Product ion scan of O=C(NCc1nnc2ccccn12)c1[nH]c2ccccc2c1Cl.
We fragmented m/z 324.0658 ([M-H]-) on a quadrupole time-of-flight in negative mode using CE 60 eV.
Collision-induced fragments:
strong (>30%): 150.0123 [C8H5ClN-]
medium (5-30%): 118.0449 118.0409 [C6H4N3-] 91.0290
weak (<5%): 141.0480 115.0302 [C7H3N2-] 91.0417
CCS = 176.0
